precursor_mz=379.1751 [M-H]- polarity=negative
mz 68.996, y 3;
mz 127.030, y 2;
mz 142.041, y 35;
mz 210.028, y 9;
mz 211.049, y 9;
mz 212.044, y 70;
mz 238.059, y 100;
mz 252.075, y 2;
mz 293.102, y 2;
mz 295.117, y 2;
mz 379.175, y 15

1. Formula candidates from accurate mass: C19H23F3N4O (-0.1 ppm), C16H30ClFN4OS (+2.9 ppm), C12H20F4N10 (+4.0 ppm), C16H24N6O5 (+4.1 ppm), C14H26F2N6O2S (+4.7 ppm); 36 CHNOPSFCl formulas within 5 ppm
2. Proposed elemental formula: C19H23F3N4O
3. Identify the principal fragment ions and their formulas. 238.059 C11H7F3N3-; 212.044 C9H5F3N3-; 211.049 C10H6F3N2-; 210.028 C9H3F3N3-; 142.041 C8H4N3-
4. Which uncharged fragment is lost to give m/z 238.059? C8H15NO
5. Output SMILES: FC(F)(F)c1nc(NC2CCN(CC3CCCO3)CC2)c2ccccc2n1
6. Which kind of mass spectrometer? Orbitrap ID-X
7. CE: 60% (normalized)
